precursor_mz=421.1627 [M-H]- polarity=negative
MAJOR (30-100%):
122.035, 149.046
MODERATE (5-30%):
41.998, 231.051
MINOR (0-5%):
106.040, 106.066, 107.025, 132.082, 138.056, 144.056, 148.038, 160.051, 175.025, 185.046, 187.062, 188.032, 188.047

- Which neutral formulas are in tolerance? C21H22N6O4 (-0.7 ppm), C16H31ClF3N2O3P (-3.1 ppm), C17H30ClF3O6 (+4.0 ppm); 93 CHNOPSFCl formulas within 5 ppm
- So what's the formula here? C21H22N6O4
- Exercise: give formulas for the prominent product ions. 231.051 C10H7N4O3-, 187.062 C9H7N4O-, 149.046 C6H5N4O-, 41.998 CNO-
- Marker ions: 41.998 = cyanate
- Resolved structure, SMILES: Cc1ccc(N2CCN(C(=O)CCC(=O)Nc3ccc4[nH]c(=O)[nH]c4n3)CC2=O)cc1
- MS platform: Orbitrap ID-X
- Energy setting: 60% (normalized)
